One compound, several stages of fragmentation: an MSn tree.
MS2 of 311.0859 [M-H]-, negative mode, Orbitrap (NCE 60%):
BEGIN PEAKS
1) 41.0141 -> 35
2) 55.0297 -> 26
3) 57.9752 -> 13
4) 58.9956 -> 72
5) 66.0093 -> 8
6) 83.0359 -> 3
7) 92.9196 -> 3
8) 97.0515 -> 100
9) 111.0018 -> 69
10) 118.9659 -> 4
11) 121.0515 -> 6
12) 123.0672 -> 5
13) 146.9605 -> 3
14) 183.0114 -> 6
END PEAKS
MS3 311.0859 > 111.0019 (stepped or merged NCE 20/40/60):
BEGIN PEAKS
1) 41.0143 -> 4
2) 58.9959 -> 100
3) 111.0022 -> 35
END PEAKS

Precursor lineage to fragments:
C10H15N8S2- -(C6H12N6S)-> C4H3N2S-
Question: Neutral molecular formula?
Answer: C10H16N8S2
Question: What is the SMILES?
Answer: C(=NC)(NC#N)NCCSCc1csc(N=C(N)N)n1
Question: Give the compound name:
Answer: Tiotidine
